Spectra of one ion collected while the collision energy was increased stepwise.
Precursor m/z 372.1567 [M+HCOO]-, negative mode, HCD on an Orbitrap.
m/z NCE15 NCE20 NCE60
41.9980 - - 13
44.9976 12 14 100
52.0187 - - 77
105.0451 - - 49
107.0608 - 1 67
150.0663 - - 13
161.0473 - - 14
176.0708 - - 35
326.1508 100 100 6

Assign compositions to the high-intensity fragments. 326.1508 C18H20N3O3-, 176.0708 C10H10NO2-, 161.0473 C9H7NO2-, 150.0663 C7H8N3O-, 107.0608 C6H7N2-, 105.0451 C6H5N2-, 52.0187 C3H2N-, 41.9980 CNO-. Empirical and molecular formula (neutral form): C18H21N3O3. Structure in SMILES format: c12cc(OC)c(OC)cc1C(NC(=O)c1n[nH]c3c1CCC3)CC2. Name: N-(5,6-dimethoxy-2,3-dihydro-1H-inden-1-yl)-1,4,5,6-tetrahydrocyclopenta[c]pyrazole-3-carboxamide.
